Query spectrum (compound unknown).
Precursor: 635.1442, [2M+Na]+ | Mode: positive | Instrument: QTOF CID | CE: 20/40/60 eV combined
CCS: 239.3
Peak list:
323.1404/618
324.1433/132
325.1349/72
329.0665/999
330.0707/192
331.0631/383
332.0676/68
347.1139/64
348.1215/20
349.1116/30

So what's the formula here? C15H15ClN2O3
Structure, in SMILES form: CN(Cc1ccccc1Cl)C(=O)CNC(=O)c1ccco1
